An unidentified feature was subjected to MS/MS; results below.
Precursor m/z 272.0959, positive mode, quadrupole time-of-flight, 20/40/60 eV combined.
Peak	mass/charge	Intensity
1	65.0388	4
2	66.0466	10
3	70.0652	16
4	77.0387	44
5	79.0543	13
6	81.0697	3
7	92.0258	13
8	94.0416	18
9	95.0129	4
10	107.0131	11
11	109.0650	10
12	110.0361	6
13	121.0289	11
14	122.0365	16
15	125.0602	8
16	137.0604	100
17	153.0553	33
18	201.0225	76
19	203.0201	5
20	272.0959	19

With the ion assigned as [M+H]+, the free molecule has mass 272.0959 - 1.0073 = 271.0886.
Entry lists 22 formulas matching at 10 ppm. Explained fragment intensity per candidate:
C11H15FN3O2P +0.1 ppm, 91%
C12H15ClFN3O -0.5 ppm, 87%
C10H11F2N5O2 +2.0 ppm, 91%
C7H12F3N5O3 -2.2 ppm, 62%
C12H17NO4S +2.9 ppm, 99%
Fragment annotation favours C12H17NO4S, with a +2.9 ppm error and RDBE of 5.
Given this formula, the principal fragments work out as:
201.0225 C8H9O4S+, loss of pyrrolidine (C4H9N)
137.0604 C8H9O2+, loss of C4H9NO2S
122.0365 C7H6O2+, loss of C5H12NO2S
94.0416 C6H6O+, loss of C6H12NO3S
79.0543 C6H7+, loss of C6H11NO4S
77.0387 C6H5+, loss of C6H13NO4S; phenyl
70.0652 C4H8N+, loss of C8H10O4S; pyrrolinium (proline/pyrrolidine immonium)
Best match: COc1ccc(S(=O)(=O)N2CCCC2)cc1OC [C12H17NO4S]
